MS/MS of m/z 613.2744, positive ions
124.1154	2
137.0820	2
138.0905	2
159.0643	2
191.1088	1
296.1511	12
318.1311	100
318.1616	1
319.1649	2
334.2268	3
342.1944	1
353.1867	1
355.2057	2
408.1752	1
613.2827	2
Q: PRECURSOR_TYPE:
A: [2M+Na]+
Q: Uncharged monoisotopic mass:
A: 295.1433
Q: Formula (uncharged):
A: C16H17N5O
Q: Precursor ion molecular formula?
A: C32H34N10NaO2+
Q: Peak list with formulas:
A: 318.1311 C16H17N5NaO+
Q: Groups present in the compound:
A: tertiary amine; benzene ring
Q: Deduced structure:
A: Cc1nnc2n1CCN(Cc1coc(-c3ccccc3)n1)C2
Q: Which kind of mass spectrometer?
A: Bruker timsTOF Pro 2
Q: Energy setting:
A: 20/40/60 eV combined
Q: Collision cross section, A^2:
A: 248.4
